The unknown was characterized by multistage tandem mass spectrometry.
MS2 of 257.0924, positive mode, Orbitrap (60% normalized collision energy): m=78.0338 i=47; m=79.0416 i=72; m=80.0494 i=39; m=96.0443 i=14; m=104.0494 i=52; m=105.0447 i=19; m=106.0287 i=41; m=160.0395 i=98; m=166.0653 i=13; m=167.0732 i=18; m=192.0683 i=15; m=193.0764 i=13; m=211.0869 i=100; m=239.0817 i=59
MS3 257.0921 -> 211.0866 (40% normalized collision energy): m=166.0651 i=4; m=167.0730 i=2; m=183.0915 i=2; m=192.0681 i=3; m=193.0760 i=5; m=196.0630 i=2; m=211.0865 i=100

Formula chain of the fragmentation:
C14H13N2O3+ -(CH2O2)-> C13H11N2O+
Question: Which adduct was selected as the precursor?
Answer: [M+H]+
Question: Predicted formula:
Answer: C14H12N2O3
Question: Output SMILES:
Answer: Cc1cccc(C(=O)O)c1NC(=O)c1ccncc1
